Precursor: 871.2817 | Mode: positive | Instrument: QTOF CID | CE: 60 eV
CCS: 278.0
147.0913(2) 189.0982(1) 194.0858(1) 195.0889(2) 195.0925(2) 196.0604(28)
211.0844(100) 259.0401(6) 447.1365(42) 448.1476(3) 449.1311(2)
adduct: [2M+Na]+
neutral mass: 424.1457
formula: C23H24N2O4S
fragments: 259.0401 C12H12NaO3S+, 211.0844 C11H12N2NaO+
smiles: S(=O)(=O)(c1ccc(OCC)c2ccccc12)N1CCCc2cccc(NC(C)=O)c21
name: N-{1-[(4-ethoxynaphthalen-1-yl)sulfonyl]-1,2,3,4-tetrahydroquinolin-8-yl}acetamide
